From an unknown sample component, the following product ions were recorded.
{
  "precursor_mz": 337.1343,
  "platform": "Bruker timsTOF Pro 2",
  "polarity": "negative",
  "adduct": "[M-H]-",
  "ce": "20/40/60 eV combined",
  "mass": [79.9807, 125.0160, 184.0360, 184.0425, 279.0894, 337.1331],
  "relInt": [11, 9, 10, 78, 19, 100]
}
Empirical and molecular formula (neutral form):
C15H22N4O3S
Structure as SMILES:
CCC(O)Cn1cc(CNS(=O)(=O)c2ccc(C)cc2C)nn1
Identified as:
N-{[1-(2-hydroxybutyl)-1H-1,2,3-triazol-4-yl]methyl}-2,4-dimethylbenzene-1-sulfonamide
